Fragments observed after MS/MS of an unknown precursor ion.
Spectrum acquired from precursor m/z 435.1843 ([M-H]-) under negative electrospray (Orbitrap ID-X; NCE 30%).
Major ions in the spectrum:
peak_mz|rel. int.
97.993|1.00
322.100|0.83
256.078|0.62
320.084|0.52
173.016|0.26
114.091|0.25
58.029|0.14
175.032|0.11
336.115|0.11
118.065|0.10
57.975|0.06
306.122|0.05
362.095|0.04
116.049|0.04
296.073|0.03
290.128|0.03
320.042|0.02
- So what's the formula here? C24H28N4O2S
- Structure, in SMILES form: Cc1ccc(CNC(=O)c2ccc(-n3ccnc3SCC(=O)NC(C)(C)C)cc2)cc1
